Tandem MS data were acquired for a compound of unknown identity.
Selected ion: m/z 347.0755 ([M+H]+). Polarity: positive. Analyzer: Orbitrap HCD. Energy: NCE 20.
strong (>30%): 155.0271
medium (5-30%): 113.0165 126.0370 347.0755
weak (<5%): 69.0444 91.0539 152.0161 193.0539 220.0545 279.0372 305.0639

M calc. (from [M+H]+): 347.0755 - 1.0073 = 346.0682 Da
Candidate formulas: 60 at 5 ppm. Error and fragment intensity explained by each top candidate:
C11H15FN6O2S2 +0.1 ppm, 100%
C9H17F2N4O4PS +1.7 ppm, 100%
C14H20ClN2O2PS +3.1 ppm, 100%
C14H14N6OS2 +3.4 ppm, 100%
Parsimony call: C14H14N6OS2 (+3.4 ppm, RDBE 11) beats C11H15FN6O2S2, which covers the fragments equally but needs more heteroatom kinds.
Diagnostic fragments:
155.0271 C6H7N2OS+, loss of C8H8N4S
113.0165 C4H5N2S+, loss of C10H10N4OS
Fragment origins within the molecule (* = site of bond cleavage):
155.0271 *Cc1csc(NC(C)=O)n1
113.0165 *Cc1csc(N*)n1
Thus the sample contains N-[4-({[4-methyl-5-(pyridin-4-yl)-4H-1,2,4-triazol-3-yl]sulfanyl}methyl)-1,3-thiazol-2-yl]acetamide (C14H14N6OS2), drawn as CC(=O)Nc1nc(CSc2nnc(-c3ccncc3)n2C)cs1.
